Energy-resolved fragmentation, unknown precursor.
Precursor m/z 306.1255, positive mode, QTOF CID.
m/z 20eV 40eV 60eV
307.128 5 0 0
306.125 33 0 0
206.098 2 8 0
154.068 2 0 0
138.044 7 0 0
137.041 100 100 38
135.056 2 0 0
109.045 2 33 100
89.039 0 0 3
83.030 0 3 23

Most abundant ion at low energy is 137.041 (C8H6FO+); at high energy it is 109.045 (C7H6F+).
ADDUCT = [M+H]+
FRAGMENTS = 137.041 C8H6FO+, 109.045 C7H6F+
FORMULA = C15H16FN3O3
SMILES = Cc1cc(C(=O)NC2COCC2Oc2cn[nH]c2)ccc1F
NAME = 4-fluoro-3-methyl-N-[(3S,4S)-4-(1H-pyrazol-4-yloxy)oxolan-3-yl]benzamide
